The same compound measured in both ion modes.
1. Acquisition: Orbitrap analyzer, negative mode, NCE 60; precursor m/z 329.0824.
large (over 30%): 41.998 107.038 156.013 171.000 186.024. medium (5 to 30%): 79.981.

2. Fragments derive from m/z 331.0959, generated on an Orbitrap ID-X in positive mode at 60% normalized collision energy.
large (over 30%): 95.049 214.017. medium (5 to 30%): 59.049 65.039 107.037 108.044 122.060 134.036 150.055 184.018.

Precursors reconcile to 330.0897 from 329.0824 as [M-H]-, 330.0886 from 331.0959 as [M+H]+.
1. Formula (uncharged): C13H18N2O6S
2. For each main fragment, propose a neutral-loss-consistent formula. from the [M-H]- precursor, 186.024 C7H8NO3S-, 171.000 C6H5NO3S-, 156.013 C6H6NO2S-, 107.038 C6H5NO-, 41.998 CNO-
3. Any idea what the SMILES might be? COc1ccc(S(=O)(=O)NC(C)(C)CC(=O)O)cc1C(N)=O
